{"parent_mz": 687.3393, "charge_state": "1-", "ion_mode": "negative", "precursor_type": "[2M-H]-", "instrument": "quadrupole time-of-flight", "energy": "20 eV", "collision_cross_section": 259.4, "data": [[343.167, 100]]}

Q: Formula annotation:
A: C19H24N2O4
